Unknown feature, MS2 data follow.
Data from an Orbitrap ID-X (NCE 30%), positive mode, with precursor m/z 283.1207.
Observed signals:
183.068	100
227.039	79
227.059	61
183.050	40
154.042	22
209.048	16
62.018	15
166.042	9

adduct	[M+H]+
formula	C14H19ClN2O2
smiles	CC(C)(C)OC(=O)N1CCc2cc(N)c(Cl)cc2C1
